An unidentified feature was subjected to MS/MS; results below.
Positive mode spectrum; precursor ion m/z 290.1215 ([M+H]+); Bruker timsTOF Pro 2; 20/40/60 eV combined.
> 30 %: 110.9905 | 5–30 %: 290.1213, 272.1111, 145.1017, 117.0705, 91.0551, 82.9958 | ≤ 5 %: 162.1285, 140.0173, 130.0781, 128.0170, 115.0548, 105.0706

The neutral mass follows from [M+H]+ as 290.1215 - 1.0073 = 289.1142 Da.
Entry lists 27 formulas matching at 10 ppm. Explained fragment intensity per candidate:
C13H20FNO3S -2.0 ppm, 99%
C16H19NO2S +2.0 ppm, 100%
C11H20ClN5S +4.9 ppm, 91%
C9H16FN7OS +7.3 ppm, 100%
C13H23NO2S2 -9.7 ppm, 73%
Coverage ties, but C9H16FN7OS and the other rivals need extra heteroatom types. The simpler C16H19NO2S is right (+2.0 ppm; RDBE 8).
Fragment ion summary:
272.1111 C16H18NOS+, loss of water (H2O)
145.1017 C11H13+, loss of C5H7NO2S
110.9905 C5H3OS+, loss of C11H17NO
91.0551 C7H7+, loss of C9H13NO2S; benzyl/tropylium
82.9958 C4H3S+, loss of C12H17NO2
Substructure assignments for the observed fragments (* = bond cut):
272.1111 *CC(C)(CNC(=O)c1ccsc1)Cc1ccccc1
145.1017 *CC(C)(C*)Cc1ccccc1
110.9905 *C(=O)c1ccsc1
91.0551 *Cc1ccccc1
Final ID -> CC(CO)(CNC(=O)c1ccsc1)Cc1ccccc1 | C16H19NO2S
